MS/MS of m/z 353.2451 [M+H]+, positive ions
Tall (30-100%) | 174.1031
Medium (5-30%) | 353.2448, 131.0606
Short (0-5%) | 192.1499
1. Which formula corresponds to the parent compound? C20H28N6
2. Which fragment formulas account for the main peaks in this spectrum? 192.1499 C11H18N3+, 174.1031 C10H12N3+, 131.0606 C8H7N2+
3. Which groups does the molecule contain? tertiary amine, benzene ring, piperidine, pyrazole
4. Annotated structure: CN(Cc1ccc2cn[nH]c2c1)CC1CCCN(C)C1c1ccnn1C
5. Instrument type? Bruker timsTOF Pro 2
6. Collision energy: 20 eV
7. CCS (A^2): 183.8
